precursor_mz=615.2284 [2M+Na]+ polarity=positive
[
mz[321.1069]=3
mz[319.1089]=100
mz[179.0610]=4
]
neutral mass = 296.1195
formula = C14H20N2O3S
smiles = CCc1cnc(CCNC(=O)C2CCC(C(=O)O)C2)s1
instrument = Bruker timsTOF Pro 2
collision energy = stepped 20/40/60 eV
ccs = 240.8
